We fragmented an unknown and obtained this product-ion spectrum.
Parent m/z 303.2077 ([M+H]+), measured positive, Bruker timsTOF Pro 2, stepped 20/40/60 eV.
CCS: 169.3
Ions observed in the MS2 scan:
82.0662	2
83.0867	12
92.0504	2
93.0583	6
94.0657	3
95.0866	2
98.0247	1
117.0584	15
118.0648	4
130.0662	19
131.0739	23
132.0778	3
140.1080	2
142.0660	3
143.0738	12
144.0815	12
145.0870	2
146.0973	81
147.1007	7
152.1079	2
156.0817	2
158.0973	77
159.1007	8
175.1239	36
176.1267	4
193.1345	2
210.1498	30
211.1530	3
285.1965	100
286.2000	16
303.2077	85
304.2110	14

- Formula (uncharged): C18H26N2O2
- Identify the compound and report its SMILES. C=C(C)CC(C)C(=O)N1CCC(O)(Cc2ccccn2)CC1
- Name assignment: 1-{4-hydroxy-4-[(pyridin-2-yl)methyl]piperidin-1-yl}-2,4-dimethylpent-4-en-1-one
